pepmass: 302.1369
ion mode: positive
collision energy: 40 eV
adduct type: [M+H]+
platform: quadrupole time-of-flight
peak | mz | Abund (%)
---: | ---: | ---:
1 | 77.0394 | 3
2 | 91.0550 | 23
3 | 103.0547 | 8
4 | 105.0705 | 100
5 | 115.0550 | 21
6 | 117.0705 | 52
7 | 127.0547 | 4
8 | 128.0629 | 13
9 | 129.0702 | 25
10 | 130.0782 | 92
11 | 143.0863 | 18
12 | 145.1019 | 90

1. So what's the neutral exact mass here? 301.1290
2. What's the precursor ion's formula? C15H19F3NO2+
3. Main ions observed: 130.0782 C10H10+, 129.0702 C10H9+, 127.0547 C10H7+, 103.0547 C8H7+, 77.0394 C3H6FO+
4. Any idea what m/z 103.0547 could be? C8H7+
5. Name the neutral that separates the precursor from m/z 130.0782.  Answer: C5H9F3NO2
6. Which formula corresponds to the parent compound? C15H18F3NO2
7. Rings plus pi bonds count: 6
8. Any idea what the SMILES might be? c1(C)ccccc1C1CC(NC(=O)COCC(F)(F)F)C1
